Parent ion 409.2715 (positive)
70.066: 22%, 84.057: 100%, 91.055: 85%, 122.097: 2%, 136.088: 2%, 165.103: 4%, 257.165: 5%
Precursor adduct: [M+H]+. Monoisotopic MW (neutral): 408.2638. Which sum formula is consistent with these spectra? C23H32N6O. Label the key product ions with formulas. 257.165 C16H21N2O+; 165.103 C9H13N2O+; 91.055 C7H7+; 84.057 C3H6N3+; 70.066 C4H8N+. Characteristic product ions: 91.055 = benzyl/tropylium, 70.066 = pyrrolinium (proline/pyrrolidine immonium). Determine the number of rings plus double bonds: 11. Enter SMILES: C1C(NC(=O)N2CCCC2c2nncn2C)CCC2CN(Cc3ccccc3)CC12. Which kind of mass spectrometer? Bruker timsTOF Pro 2. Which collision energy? 60 eV. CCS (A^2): 192.8.
